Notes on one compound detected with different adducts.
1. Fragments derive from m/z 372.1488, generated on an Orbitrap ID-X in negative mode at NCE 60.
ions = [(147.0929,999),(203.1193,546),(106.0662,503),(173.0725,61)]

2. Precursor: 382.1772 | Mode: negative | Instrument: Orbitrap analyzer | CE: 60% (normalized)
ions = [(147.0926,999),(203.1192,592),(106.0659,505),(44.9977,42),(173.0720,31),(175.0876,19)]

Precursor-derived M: 337.1794 from 372.1488 as [M+Cl]-, 337.1790 from 382.1772 as [M+HCOO]-.
Question: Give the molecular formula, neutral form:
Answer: C20H23N3O2
Question: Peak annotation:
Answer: from the [M+HCOO]- precursor, 203.1192 C12H15N2O-, 173.0720 C10H9N2O-, 147.0926 C9H11N2-, 106.0659 C7H8N-
Question: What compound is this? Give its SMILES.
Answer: CCC(=O)N1CCCc2ccc(NC(=O)Nc3cccc(C)c3)cc21
